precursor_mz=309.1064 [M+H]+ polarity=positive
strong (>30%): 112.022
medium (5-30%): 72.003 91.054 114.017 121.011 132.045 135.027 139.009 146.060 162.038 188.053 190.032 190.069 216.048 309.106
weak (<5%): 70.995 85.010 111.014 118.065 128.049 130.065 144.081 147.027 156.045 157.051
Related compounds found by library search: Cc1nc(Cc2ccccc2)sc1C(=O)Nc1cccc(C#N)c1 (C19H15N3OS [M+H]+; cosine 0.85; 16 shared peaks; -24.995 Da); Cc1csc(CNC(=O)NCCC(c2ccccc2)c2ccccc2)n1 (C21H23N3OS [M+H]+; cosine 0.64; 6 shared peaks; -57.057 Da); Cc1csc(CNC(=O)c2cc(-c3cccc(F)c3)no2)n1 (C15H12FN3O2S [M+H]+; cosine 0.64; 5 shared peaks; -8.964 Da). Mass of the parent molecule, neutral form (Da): 308.0983. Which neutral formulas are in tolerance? C18H16N2OS (+2.6 ppm), C9H20Cl2F2N4O (+2.9 ppm), C11H20ClF3O4 (-3.6 ppm), C12H18ClF5O (+8.1 ppm); 55 CHNOPSFCl formulas within 10 ppm. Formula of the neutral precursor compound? C18H16N2OS. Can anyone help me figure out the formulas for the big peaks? 216.048 C12H10NOS+, 190.069 C11H12NS+, 188.053 C11H10NS+, 139.009 C6H5NOS+, 112.022 C5H6NS+, 91.054 C7H7+. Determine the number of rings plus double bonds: 12. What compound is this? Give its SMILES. Cc1nc(Cc2ccccc2)sc1C(=O)Nc1ccccc1. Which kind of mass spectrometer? Bruker timsTOF Pro 2. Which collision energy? 40 eV. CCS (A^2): 174.3.
